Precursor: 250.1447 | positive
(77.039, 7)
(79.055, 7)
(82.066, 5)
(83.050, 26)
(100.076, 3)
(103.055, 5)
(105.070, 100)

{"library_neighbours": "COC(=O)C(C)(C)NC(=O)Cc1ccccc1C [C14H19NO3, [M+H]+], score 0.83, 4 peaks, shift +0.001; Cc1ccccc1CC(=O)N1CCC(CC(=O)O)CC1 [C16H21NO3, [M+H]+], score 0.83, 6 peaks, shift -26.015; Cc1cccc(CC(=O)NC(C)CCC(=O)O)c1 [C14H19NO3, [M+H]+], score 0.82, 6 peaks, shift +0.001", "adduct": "[M+H]+", "neutral_mass": "249.1365", "formula": "C14H19NO3", "fragments": "105.070 C8H9+, 83.050 C5H7O+, 79.055 C6H7+", "rdbe": "6", "groups": "amide, alcohol, benzene ring", "smiles": "Cc1cccc(CC(=O)NCC2(O)CCOC2)c1", "instrument": "Bruker timsTOF Pro 2", "collision_energy": "40 eV", "ccs": "158.0"}
